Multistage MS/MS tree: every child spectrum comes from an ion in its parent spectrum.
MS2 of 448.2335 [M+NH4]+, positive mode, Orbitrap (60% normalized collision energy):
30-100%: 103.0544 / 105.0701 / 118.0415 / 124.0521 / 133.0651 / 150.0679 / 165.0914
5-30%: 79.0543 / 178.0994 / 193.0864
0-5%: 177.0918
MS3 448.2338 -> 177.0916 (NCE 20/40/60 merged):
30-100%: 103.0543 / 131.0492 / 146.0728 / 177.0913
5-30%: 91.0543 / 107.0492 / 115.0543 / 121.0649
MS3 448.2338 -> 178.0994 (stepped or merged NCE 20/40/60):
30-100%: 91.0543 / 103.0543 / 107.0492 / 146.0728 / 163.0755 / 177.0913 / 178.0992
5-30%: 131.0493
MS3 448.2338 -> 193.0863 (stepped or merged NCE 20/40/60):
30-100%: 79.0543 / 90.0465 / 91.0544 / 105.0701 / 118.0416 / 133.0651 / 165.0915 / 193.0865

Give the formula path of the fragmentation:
C24H34NO7+ -(C13H21NO5)-> C11H13O2+
C24H34NO7+ -(C13H20NO5)-> C11H14O2+
C24H34NO7+ -(C13H21NO4)-> C11H13O3+
formula	C24H30O7
np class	Shikimates and Phenylpropanoids; Lignans; Neolignans
name	Maceneolignan H
smiles	C=CCc1cc(OC)c(OC(C)C(OC(C)=O)c2ccc(OC)c(OC)c2)c(OC)c1
reported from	Myristica fragrans
